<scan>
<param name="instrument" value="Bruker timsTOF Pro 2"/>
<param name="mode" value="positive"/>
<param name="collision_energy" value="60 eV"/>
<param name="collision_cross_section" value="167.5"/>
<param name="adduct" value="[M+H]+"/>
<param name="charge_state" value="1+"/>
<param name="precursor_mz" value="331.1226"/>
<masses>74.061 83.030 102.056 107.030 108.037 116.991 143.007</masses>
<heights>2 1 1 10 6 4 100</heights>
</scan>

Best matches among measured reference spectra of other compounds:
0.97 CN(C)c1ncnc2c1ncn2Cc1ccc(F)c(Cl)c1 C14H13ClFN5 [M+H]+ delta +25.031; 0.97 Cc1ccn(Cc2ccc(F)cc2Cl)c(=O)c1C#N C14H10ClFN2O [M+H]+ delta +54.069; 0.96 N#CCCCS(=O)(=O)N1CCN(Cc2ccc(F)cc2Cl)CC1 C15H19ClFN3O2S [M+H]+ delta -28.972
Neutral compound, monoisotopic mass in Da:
330.1146
Identify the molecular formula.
C15H20ClFN2O3
Major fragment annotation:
143.007 C7H5ClF+, 108.037 C7H5F+, 107.030 C7H4F+
Does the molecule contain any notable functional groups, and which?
carboxylic acid, tertiary amine, benzene ring, morpholine, aryl fluoride, aryl chloride
Give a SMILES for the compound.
CN(CC(=O)O)CC1CN(Cc2ccc(Cl)c(F)c2)CCO1
Identified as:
2-[({4-[(4-chloro-3-fluorophenyl)methyl]morpholin-2-yl}methyl)(methyl)amino]acetic acid
